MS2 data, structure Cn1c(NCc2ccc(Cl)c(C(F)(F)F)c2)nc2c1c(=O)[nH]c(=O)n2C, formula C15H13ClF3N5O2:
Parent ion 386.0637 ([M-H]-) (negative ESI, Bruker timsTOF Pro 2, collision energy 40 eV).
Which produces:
152.0479:3 178.9857:3 178.9899:5 193.0614:5 217.9984:4 233.0118:4 335.0624:100 386.0657:14
